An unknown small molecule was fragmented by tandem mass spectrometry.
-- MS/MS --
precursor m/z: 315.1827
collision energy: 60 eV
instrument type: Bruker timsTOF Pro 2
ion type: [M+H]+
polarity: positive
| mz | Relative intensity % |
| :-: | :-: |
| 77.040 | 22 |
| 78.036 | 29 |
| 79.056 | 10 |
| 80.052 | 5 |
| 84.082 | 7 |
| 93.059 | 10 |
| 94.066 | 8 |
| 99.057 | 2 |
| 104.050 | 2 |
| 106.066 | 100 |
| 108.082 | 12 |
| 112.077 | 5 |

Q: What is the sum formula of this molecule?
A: C17H22N4O2
Q: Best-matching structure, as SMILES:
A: Cc1cc(NC(=O)C2CCN(C(C)c3cccnc3)CC2)no1
Q: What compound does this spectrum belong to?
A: N-(5-methyl-1,2-oxazol-3-yl)-1-[1-(pyridin-3-yl)ethyl]piperidine-4-carboxamide
